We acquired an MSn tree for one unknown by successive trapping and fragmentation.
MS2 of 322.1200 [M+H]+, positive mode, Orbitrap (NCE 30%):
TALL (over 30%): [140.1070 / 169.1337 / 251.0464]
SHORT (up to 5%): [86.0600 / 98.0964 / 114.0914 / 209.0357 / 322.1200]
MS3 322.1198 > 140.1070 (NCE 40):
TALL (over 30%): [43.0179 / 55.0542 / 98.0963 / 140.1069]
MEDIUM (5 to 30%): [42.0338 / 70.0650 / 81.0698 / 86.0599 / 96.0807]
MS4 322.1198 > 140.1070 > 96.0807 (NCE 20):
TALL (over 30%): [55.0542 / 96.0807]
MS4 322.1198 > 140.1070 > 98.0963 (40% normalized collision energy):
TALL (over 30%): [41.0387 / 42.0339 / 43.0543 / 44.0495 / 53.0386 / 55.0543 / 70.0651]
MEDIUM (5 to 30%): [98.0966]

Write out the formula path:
C13H19F3N3OS+ -(C5H5F3N2S)-> C8H14NO+ -(C2H4O)-> C6H10N+
C13H19F3N3OS+ -(C5H5F3N2S)-> C8H14NO+ -(C2H2O)-> C6H12N+
1. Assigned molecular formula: C13H18F3N3OS
2. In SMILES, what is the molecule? CC(=O)N1CCN(Cc2ncc(C(F)(F)F)s2)C(C)(C)C1
